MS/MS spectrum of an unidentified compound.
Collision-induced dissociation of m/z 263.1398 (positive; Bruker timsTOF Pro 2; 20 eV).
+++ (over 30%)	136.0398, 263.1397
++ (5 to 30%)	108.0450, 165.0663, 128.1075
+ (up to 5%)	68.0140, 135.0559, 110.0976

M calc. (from [M+H]+): 263.1398 - 1.0073 = 262.1325 Da
Got 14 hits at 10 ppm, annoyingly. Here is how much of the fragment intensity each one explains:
C7H18N8OS +0.4 ppm, 19%
C14H18N2O3 +3.0 ppm, 96%
C9H19ClN6O +6.2 ppm, 79%
C8H19N6O2P +6.9 ppm, 19%
C7H15FN8O2 +8.9 ppm, 26%
Fragment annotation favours C14H18N2O3, with a +3.0 ppm error and RDBE of 7.
Which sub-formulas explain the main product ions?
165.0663 C8H9N2O2+, loss of C6H10O
136.0398 C7H6NO2+, loss of C7H13NO
128.1075 C7H14NO+, loss of C7H5NO2
108.0450 C6H6NO+, loss of C8H13NO2
68.0140 C3H2NO+, loss of C11H17NO2
Substructure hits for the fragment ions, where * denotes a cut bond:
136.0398 *C(=O)c1conc1C1CC1
128.1075 *N1CC(C2CCOC2)C1
108.0450 *c1conc1C1CC1
68.0140 *c1conc1*
Here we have 3-cyclopropyl-4-[3-(oxolan-3-yl)azetidine-1-carbonyl]-1,2-oxazole, C14H18N2O3, whose SMILES is O=C(c1conc1C1CC1)N1CC(C2CCOC2)C1.
